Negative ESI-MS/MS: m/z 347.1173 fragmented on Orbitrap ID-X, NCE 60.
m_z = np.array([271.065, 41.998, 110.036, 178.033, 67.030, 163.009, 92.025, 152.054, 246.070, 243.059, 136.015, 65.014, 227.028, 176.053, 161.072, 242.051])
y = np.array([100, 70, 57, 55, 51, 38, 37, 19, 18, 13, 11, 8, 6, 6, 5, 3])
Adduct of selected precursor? [M-H]-. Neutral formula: C16H20N4O3S. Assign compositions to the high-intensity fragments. 271.065 C13H11N4OS-; 110.036 C4H4N3O-; 41.998 CNO-. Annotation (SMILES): [nH]1nccc1C(=O)Nc1sc2c(c1C(N)=O)CC(C)(C)OC2(C)C.
